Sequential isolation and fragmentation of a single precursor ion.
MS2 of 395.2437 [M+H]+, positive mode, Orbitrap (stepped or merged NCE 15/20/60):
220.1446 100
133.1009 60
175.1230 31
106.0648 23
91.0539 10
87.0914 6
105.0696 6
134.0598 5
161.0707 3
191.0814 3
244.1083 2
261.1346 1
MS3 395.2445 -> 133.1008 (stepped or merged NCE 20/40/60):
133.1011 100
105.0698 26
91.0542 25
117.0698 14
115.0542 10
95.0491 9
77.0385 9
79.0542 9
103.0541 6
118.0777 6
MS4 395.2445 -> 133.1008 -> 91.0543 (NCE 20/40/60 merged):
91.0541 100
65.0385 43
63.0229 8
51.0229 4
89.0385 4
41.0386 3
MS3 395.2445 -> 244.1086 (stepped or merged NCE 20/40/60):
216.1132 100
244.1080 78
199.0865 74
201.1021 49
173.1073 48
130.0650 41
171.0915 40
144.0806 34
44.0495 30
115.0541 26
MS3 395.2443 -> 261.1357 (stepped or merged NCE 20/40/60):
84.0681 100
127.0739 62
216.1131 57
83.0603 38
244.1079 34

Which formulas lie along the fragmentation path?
C23H31N4O2+ -(C13H18N4O2)-> C10H13+ -(C3H6)-> C7H7+
C23H31N4O2+ -(C10H17N)-> C13H14N3O2+
C23H31N4O2+ -(C10H14)-> C13H17N4O2+
FORMULA: C23H30N4O2
SMILES: Cc1cc(C)c(CNC(=O)N2CCN(C(C(N)=O)c3ccccc3)CC2)c(C)c1
